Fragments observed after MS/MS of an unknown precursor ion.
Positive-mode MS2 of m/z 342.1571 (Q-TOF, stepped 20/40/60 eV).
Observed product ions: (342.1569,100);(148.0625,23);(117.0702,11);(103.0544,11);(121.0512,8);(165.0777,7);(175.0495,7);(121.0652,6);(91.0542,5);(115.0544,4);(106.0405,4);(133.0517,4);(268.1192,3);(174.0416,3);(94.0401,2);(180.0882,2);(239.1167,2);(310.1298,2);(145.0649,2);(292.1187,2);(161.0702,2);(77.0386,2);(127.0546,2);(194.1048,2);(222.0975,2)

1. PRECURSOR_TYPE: [M+H]+
2. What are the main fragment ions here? 165.0777 C7H9N4O+, 148.0625 C6H6N5+, 121.0652 C8H9O+, 117.0702 C9H9+, 103.0544 C8H7+
3. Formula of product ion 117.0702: C9H9+
4. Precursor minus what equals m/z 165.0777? C10H11NO2
5. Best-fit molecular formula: C17H19N5O3
6. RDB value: 11
7. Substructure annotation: alcohol; methoxy; aniline nitrogen; benzene ring; pyrimidine
8. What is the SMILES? COCc1ncc(-c2noc(CC(O)Cc3ccccc3)n2)c(N)n1
